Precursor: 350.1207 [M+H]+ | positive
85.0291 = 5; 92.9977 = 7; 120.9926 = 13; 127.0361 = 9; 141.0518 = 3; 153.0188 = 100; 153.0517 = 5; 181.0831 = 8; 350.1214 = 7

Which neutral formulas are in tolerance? C11H17F2N7O2S (+0.5 ppm), C10H19ClF3N5O3 (+1.6 ppm), C18H17F2NO4 (+2.5 ppm), C16H14F3N5O (-4.6 ppm), C12H16N9O2P (-8.7 ppm); 83 CHNOPSFCl formulas within 10 ppm. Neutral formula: C18H17F2NO4. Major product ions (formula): 181.0831 C11H11F2+; 153.0517 C9H7F2+; 153.0188 C7H5O4+; 127.0361 C7H5F2+; 85.0291 C4H5O2+. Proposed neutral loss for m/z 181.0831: C7H7NO4. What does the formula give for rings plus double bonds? 10. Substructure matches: ester, amide, methoxy, benzene ring, piperidine, furan, aryl fluoride. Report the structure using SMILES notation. COC(=O)c1coc(C(=O)N2CCC(c3ccc(F)c(F)c3)CC2)c1. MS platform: Bruker timsTOF Pro 2. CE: 40 eV. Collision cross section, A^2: 183.3.
